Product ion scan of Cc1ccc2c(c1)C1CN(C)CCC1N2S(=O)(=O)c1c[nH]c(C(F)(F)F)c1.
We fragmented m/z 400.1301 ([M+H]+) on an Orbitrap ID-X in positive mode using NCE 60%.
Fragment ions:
m/z: 58.0652 relInt: 999
m/z: 130.0657 relInt: 51
m/z: 131.0732 relInt: 317
m/z: 133.0888 relInt: 62
m/z: 144.0811 relInt: 180
m/z: 145.0890 relInt: 85
m/z: 146.0970 relInt: 37
m/z: 158.0968 relInt: 171
